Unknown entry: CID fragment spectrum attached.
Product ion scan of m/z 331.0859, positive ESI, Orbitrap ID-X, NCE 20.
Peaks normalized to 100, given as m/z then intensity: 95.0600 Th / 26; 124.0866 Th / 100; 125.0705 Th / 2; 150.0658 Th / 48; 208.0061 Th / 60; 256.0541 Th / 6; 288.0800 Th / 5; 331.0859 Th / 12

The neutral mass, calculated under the [M+H]+ assumption, is 331.0859 - 1.0073 = 330.0786 Da.
Candidate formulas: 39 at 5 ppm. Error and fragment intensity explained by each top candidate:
C15H14N4O3S -0.1 ppm, 100%
C15H12ClFN6 -3.0 ppm, 95%
C12H15FN4O4S -3.6 ppm, 100%
Equal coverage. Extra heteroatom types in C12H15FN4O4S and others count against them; C15H14N4O3S stands (-0.1 ppm, RDBE 11).
Key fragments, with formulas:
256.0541 C13H10N3OS+, loss of C2H5NO2
208.0061 C9H6NO3S+, loss of C6H9N3
150.0658 C7H8N3O+, loss of C8H7NO2S
124.0866 C6H10N3+, loss of C9H5NO3S
95.0600 C5H7N2+, loss of C10H8N2O3S
Substructures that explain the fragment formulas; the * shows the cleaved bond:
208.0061 *C(=O)c1cc2sc(C(=O)OC)cc2[nH]1
150.0658 *C(=O)N1Cc2cnn(C)c2C1
124.0866 *N1Cc2cnn(C)c2C1
Formula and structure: C15H14N4O3S; c12c(cnn1C)CN(C(=O)c1cc3sc(C(=O)OC)cc3[nH]1)C2
Isomers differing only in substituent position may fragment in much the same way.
